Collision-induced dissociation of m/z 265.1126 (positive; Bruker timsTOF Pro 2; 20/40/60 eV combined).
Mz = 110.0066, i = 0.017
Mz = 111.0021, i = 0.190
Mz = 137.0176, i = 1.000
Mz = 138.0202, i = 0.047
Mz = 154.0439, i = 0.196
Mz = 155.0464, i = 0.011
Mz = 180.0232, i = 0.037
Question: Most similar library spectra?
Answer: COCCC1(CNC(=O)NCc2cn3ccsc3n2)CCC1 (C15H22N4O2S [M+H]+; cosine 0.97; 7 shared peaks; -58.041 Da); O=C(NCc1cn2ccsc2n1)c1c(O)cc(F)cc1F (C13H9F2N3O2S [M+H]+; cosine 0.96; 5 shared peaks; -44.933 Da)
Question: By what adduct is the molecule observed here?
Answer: [M+H]+
Question: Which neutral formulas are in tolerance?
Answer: C9H14F6N2 (-3.0 ppm), C10H21N2O2PS (-3.1 ppm), C12H16N4OS (+3.2 ppm), C14H17ClN2O (+9.0 ppm); 21 CHNOPSFCl formulas within 10 ppm
Question: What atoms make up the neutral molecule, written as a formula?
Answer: C12H16N4OS
Question: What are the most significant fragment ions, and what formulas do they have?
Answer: 180.0232 C7H6N3OS+, 154.0439 C6H8N3S+, 137.0176 C6H5N2S+
Question: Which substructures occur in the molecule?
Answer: urea; imidazole; thiazole
Question: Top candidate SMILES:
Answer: CC1CC(NC(=O)NCc2cn3ccsc3n2)C1
Question: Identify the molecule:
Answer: 1-({imidazo[2,1-b][1,3]thiazol-6-yl}methyl)-3-(3-methylcyclobutyl)urea
